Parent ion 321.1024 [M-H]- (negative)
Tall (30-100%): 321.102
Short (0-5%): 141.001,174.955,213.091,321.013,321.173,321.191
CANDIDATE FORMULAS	C14H18N4O3S (-0.9 ppm), C8H17F3N4O6 (-1.1 ppm), C16H19ClF4 (-4.5 ppm); 29 CHNOPSFCl formulas within 5 ppm
FORMULA	C14H18N4O3S
GROUPS	amide, sulfonamide, benzene ring, pyrazole
SMILES	Cc1cc(NC(=O)c2ccc(S(=O)(=O)N(C)C)cc2)n(C)n1
INSTRUMENT	Orbitrap ID-X
COLLISION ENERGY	20% (normalized)
